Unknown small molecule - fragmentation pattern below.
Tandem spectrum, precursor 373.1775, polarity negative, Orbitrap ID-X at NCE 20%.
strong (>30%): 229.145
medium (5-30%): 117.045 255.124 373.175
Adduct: [M-H]-
Formula: C21H22N6O
Smiles: CN1CCC(NC(=O)Nc2ccc(C#N)cc2)CC1c1nc2ccccc2[nH]1
Name: Glasdegib
